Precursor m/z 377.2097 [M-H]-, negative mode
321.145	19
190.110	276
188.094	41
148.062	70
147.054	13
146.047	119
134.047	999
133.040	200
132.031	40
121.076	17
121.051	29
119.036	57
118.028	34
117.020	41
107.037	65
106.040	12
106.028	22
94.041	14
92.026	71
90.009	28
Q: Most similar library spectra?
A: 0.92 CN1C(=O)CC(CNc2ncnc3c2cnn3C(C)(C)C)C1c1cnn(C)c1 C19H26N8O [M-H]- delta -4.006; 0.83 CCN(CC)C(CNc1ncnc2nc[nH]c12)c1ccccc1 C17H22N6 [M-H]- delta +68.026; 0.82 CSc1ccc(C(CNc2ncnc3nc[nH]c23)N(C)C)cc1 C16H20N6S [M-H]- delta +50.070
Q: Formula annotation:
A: C21H26N6O
Q: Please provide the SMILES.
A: CC(C)(C)n1ncc2c(NCC3CC(=O)N(Cc4ccccc4)C3)ncnc21
Q: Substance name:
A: 1-benzyl-4-[({1-tert-butyl-1H-pyrazolo[3,4-d]pyrimidin-4-yl}amino)methyl]pyrrolidin-2-one
Q: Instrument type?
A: Bruker timsTOF Pro 2
Q: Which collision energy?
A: 60 eV
Q: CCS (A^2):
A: 199.2
